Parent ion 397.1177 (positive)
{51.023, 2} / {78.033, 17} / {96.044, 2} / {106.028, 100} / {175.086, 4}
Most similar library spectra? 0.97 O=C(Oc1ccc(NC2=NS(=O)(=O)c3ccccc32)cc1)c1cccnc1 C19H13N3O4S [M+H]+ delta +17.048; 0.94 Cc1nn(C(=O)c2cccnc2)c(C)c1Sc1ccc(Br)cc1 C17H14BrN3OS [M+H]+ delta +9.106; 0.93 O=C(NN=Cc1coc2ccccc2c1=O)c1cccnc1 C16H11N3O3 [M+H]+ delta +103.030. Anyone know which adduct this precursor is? [M+H]+. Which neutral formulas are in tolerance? C15H28Cl2F2O3S (0.0 ppm), C21H20ClF3O2 (+0.1 ppm), C19H17ClN6O2 (+0.7 ppm), C9H17F5N8O2S (-2.8 ppm), C13H18F6N2O5 (-4.0 ppm); 94 CHNOPSFCl formulas within 5 ppm. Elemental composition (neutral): C19H17ClN6O2. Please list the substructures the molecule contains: amide, pyridine, pyrrolidine, pyrazole, aryl chloride. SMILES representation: O=C(Nc1ccn(-c2ncccc2Cl)n1)C1CCCN1C(=O)c1ccncc1. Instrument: Orbitrap ID-X. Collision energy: NCE 60%.
